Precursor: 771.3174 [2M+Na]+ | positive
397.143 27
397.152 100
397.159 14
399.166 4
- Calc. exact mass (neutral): 374.1630
- Molecular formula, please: C23H22N2O3
- formula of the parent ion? C46H44N4NaO6+
- MS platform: Bruker timsTOF Pro 2
- CE: 20 eV
- Collision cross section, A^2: 269.8
